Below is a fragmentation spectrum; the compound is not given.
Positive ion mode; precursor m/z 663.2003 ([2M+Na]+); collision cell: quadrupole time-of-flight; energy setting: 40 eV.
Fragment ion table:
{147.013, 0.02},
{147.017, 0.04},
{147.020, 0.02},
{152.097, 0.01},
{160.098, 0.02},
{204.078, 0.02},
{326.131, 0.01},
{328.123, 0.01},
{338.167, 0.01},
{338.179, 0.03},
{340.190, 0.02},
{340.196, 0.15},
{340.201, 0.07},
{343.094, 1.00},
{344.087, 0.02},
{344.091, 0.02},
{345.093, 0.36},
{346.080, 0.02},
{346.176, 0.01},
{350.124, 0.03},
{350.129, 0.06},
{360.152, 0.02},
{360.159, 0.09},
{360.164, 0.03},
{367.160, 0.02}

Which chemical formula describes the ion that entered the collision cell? C30H34Cl2N8NaO4+. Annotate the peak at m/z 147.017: C5H4N2NaO2+. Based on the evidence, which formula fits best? C15H17ClN4O2. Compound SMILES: Cc1nnc(CC(=O)N2CCN(c3cccc(Cl)c3)CC2)o1. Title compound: 1-[4-(3-chlorophenyl)piperazin-1-yl]-2-(5-methyl-1,3,4-oxadiazol-2-yl)ethan-1-one.
